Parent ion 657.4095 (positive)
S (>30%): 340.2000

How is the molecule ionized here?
[2M+Na]+
Suggest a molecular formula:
C18H27N3O2
Which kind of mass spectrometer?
Bruker timsTOF Pro 2
Collision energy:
40 eV
CCS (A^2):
255.4
